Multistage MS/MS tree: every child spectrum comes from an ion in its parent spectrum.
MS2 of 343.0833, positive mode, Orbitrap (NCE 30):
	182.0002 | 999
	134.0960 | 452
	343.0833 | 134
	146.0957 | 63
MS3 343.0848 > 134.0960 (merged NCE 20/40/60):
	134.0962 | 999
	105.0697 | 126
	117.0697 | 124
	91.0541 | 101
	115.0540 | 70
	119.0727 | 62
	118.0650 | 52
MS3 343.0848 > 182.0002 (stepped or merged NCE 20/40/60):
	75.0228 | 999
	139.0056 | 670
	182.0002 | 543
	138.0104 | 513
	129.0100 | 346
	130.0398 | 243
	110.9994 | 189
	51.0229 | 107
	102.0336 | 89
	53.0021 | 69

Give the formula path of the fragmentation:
C18H16ClN2O3+ -(C9H4ClNO3)-> C9H12N+
C18H16ClN2O3+ -(C10H11NO)-> C8H5ClNO2+
ADDUCT: [M+H]+
FORMULA: C18H15ClN2O3
SMILES: O=C(Cn1c(=O)oc2ccc(Cl)cc21)N1CCc2ccccc2C1
